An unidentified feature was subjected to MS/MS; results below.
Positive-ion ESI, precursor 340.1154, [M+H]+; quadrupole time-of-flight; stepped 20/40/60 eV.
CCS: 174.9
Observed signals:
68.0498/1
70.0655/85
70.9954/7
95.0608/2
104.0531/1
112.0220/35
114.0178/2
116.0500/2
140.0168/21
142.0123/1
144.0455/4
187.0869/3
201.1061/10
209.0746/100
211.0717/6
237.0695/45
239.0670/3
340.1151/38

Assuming [M+H]+, what neutral mass results? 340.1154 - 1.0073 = 339.1081 Da.
Formula: C15H21N3O2S2, +1.8 ppm, RDBE 7 (one of 70 candidates at 10 ppm).
Interpretation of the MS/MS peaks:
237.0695 C11H13N2O2S+, loss of C4H9NS
209.0746 C10H13N2OS+, loss of C5H9NOS
140.0168 C6H6NOS+, loss of C9H16N2OS
112.0220 C5H6NS+, loss of C10H16N2O2S
70.0655 C4H8N+, loss of C11H14N2O2S2; pyrrolinium (proline/pyrrolidine immonium)
Explained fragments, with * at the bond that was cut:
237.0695 *C(=O)C1CCCN1C(=O)Cc1csc(C)n1
209.0746 *C1CCCN1C(=O)Cc1csc(C)n1
140.0168 *C(=O)Cc1csc(C)n1
112.0220 *Cc1csc(C)n1
It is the C15H21N3O2S2 compound drawn as Cc1nc(CC(=O)N2CCCC2C(=O)N2CCSCC2)cs1.
